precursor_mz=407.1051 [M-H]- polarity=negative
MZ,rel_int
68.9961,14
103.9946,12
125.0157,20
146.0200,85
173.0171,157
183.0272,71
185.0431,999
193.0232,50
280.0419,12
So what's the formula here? C20H19F3N2O2S
Fragmentation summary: 185.0431 C12H9S-, 183.0272 C12H7S-, 173.0171 C6H3F2N2O2-
Q: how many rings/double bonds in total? 11
Structure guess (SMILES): O=C(NCC(F)(F)F)C1CCCN1C(=O)c1cc2c(s1)-c1ccccc1CC2
Instrument: Bruker timsTOF Pro 2
Collision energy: 60 eV
CCS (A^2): 194.1
